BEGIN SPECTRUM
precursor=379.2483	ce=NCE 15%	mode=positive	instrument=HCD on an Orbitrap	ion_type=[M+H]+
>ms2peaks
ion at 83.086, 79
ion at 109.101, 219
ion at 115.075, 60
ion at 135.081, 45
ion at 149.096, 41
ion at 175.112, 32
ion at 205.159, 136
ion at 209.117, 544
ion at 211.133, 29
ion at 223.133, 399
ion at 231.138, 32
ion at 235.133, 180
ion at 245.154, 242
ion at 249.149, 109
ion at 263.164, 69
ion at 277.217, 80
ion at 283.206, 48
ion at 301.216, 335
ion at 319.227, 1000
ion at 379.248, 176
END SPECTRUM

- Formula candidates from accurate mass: C22H34O5 (+1.1 ppm), C23H38S2 (-1.2 ppm), C19H35FO6 (-2.0 ppm), C17H35ClN4O3 (+3.3 ppm), C23H35FOS (+4.6 ppm); 16 CHNOPSFCl formulas within 5 ppm
- Which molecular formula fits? C22H34O5
- Assign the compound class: Lipids and lipid-like molecules > Prenol lipids > Diterpenoids
- Structure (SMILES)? CC(=O)OC1C(=O)C(C)=C(CCC(C)CC(=O)O)C2(C)CCCC(C)(C)C12
